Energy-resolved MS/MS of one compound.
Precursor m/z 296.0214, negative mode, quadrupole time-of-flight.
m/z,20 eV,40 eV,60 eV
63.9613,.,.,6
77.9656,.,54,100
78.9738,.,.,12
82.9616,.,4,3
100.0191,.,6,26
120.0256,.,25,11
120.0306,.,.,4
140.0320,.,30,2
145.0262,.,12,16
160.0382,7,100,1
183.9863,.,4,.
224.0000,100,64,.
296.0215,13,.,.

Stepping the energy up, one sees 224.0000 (C7H5F3NO2S-) lose its lead to 77.9656 (NO2S-).
Adduct	[M-H]-
Fragments	224.0000 C7H5F3NO2S-; 145.0262 C7H4F3-; 78.9738 HNO2S-; 77.9656 NO2S-
Formula	C10H10F3NO4S
Smiles	O=C(O)CCNS(=O)(=O)c1ccccc1C(F)(F)F
